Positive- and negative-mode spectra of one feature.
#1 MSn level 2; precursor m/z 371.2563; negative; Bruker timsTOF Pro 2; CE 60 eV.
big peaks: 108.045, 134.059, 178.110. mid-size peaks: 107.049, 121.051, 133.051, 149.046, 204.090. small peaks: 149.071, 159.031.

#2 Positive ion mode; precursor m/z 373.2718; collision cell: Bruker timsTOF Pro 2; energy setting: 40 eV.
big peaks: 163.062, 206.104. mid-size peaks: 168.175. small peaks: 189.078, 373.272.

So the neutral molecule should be 372.2636 from 371.2563 as [M-H]-, 372.2645 from 373.2718 as [M+H]+.
Formula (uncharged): C20H32N6O. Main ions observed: from the [M+H]+ precursor, 206.104 C9H12N5O+, 189.078 C9H9N4O+, 168.175 C11H22N+, 163.062 C7H7N4O+. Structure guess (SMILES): CC(C)C1N(C(=O)Nc2cnc(N3CCNCC3)nc2)CC12CCCCC2.
